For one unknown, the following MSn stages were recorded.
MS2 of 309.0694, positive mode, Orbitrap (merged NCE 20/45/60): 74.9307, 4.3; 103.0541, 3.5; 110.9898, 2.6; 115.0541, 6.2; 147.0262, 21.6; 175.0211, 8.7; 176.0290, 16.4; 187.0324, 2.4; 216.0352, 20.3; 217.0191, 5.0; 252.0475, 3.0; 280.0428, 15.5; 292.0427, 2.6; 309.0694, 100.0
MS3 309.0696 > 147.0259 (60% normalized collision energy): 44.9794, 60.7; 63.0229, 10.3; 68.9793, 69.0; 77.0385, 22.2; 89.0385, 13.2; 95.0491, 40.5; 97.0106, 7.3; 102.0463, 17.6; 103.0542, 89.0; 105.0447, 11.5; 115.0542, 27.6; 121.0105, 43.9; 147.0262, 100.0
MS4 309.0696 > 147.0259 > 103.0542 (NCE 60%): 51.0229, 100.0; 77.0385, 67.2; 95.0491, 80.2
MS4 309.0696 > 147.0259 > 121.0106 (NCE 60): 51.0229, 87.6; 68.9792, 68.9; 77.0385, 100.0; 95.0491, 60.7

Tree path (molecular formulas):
C17H13N2O2S+ -(C8H6N2O2)-> C9H7S+ -(CS)-> C8H7+
C17H13N2O2S+ -(C8H6N2O2)-> C9H7S+ -(C2H2)-> C7H5S+
Adduct	[M+H-H2O]+
Formula	C17H14N2O3S
Smiles	OC(CNc1nc2ccccc2o1)c1ccc(-c2ccco2)s1
